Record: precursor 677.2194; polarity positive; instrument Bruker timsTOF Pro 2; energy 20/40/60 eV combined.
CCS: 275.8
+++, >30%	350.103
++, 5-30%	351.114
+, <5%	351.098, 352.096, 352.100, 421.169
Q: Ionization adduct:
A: [2M+Na]+
Q: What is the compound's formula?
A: C16H17N5OS
